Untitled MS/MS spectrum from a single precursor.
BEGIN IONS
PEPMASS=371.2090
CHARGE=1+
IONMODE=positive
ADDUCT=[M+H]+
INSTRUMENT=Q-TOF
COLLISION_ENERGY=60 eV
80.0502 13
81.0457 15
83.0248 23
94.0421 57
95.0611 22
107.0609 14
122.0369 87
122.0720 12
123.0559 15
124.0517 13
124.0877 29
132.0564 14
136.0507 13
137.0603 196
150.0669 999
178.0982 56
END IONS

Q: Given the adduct [M+H]+, what is the neutral mass? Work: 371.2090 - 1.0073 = 370.2017 Da.
My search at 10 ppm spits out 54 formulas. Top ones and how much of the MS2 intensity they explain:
C17H27FN4O4 +0.2 ppm, 100%
C18H31N2O4P -1.1 ppm, 100%
C13H26N10OS +1.5 ppm, 100%
C20H26N4O3 +3.3 ppm, 100%
Tied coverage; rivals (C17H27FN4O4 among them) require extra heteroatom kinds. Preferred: C20H26N4O3, +3.3 ppm, RDBE 10.
Fragment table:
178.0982 C9H12N3O+, loss of C11H15NO2
150.0669 C7H8N3O+, loss of C13H19NO2
137.0603 C8H9O2+, loss of C12H18N4O
Putative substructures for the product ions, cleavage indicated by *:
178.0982 *C(=O)Nc1cc(C2CCC2)nn1C
137.0603 *Cc1ccc(O)c(OC)c1
Verdict: COc1cc(CN(C(=O)Nc2cc(C3CCC3)nn2C)C2CC2)ccc1O (formula C20H26N4O3).
